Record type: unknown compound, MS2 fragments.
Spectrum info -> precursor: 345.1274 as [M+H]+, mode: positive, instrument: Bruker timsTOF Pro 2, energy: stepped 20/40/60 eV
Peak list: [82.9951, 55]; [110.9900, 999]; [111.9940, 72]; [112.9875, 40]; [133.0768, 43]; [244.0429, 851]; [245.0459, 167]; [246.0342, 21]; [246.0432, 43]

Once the [M+H]+ adduct is accounted for, M = 345.1274 - 1.0073 = 344.1201 Da.
10 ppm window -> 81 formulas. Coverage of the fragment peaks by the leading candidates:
C9H22FN6O3PS +1.6 ppm, 90%
C18H20N2O3S +1.9 ppm, 89%
C13H21ClN6OS +4.4 ppm, 89%
C12H21N6O2PS +4.9 ppm, 90%
Parsimony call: C18H20N2O3S (+1.9 ppm, RDBE 10) beats C12H21N6O2PS, which covers the fragments equally but needs more heteroatom kinds.
Observed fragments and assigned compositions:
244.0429 C13H10NO2S+, loss of C5H11NO
133.0768 C8H9N2+, loss of C10H12O3S
110.9900 C5H3OS+, loss of C13H18N2O2
82.9951 C4H3S+, loss of C14H18N2O3
Our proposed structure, s1cccc1C(=O)N(C)c1ccccc1C(=O)NC1CCOCC1, matches the formula C18H20N2O3S.
